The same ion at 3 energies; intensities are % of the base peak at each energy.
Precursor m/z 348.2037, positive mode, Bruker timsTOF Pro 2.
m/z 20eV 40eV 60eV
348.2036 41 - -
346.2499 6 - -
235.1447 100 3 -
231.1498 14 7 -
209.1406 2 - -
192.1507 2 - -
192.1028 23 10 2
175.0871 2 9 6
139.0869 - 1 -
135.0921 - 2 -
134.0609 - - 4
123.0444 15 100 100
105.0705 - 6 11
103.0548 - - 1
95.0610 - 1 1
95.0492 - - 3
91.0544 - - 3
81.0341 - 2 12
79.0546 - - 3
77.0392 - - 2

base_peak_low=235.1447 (C13H19N2O2+); base_peak_high=123.0444 (C7H7O2+)
ADDUCT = [M+H]+
FRAGMENTS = 235.1447 C13H19N2O2+, 192.1028 C11H14NO2+, 123.0444 C7H7O2+, 81.0341 C5H5O+
FORMULA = C17H25N5O3
SMILES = Cc1cc(C(=O)NC2CCN(Cc3nc(N(C)C)no3)CC2)c(C)o1
